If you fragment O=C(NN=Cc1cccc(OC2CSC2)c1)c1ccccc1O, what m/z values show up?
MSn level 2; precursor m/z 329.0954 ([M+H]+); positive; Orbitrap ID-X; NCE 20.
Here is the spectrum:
strong (above 30% of base peak):
73.0105 [C3H5S+] 121.0283 [C7H5O2+] 209.0746 [C10H13N2OS+] 329.0959 [C17H17N2O3S+]
medium (5-30%):
192.0478 [C10H10NOS+]
weak (below 5%):
44.9793 [CHS+] 177.0370 [C10H9OS+]
